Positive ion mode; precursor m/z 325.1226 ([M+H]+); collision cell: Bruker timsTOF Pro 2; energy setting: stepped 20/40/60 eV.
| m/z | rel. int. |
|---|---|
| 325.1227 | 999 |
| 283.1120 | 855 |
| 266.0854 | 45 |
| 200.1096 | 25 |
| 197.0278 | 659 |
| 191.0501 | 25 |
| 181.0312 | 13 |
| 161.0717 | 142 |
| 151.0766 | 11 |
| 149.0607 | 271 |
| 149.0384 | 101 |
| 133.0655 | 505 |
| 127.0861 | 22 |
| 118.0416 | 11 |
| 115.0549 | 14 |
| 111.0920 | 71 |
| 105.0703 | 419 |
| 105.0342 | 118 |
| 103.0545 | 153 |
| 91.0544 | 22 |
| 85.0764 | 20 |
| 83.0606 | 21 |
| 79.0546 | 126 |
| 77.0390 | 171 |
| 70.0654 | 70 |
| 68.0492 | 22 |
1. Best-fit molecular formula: C15H20N2O4S
2. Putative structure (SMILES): CC(=O)NC1CCN(S(=O)(=O)c2ccc3c(c2)CCCO3)C1
3. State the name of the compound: N-[1-(3,4-dihydro-2H-1-benzopyran-6-sulfonyl)pyrrolidin-3-yl]acetamide
